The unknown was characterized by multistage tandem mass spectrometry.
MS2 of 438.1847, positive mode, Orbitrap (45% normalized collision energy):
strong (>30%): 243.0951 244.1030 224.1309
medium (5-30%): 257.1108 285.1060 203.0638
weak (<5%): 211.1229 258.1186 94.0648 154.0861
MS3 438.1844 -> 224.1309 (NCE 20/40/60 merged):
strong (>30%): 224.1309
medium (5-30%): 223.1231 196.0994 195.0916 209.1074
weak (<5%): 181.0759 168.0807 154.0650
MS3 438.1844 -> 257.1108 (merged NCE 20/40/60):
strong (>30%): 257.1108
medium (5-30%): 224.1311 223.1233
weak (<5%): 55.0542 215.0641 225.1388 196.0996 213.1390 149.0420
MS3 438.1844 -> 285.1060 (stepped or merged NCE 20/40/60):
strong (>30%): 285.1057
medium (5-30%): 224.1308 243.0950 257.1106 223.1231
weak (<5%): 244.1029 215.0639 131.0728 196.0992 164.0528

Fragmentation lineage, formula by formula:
C24H28N3O3S+ -(C9H11NO3)-> C15H17N2S+
C24H28N3O3S+ -(C8H11NO2)-> C16H17N2OS+
{"adduct": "[M+H]+", "formula": "C24H27N3O3S", "smiles": "S(CC(=O)Nc1cc(OC)ccc1OC)C1=NC2(CCCC2)N=C1c1ccc(C)cc1"}
